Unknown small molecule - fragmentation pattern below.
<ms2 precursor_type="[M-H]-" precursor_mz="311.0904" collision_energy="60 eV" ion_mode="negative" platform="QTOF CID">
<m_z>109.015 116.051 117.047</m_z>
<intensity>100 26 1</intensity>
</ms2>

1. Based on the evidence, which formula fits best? C14H12N6O3
2. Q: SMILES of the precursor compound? c1cccc(-n2nc(C(=O)OC)cc2C(=O)Nc2nnc[nH]2)c1
